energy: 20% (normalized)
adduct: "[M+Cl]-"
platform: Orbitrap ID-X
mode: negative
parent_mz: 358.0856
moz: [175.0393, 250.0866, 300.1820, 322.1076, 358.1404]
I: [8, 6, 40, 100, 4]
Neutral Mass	323.1158
Formula	C19H17NO4
Fragments	322.1076 C19H16NO4-; 250.0866 C16H12NO2-
Neutral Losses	ClH (hydrogen chloride) to 322.1076
Rdbe	12
Smiles	Cc1cc(=O)oc2cc(NC(=O)C(C)Oc3ccccc3)ccc12
Name	N-(4-methyl-2-oxo-2H-chromen-7-yl)-2-phenoxypropanamide
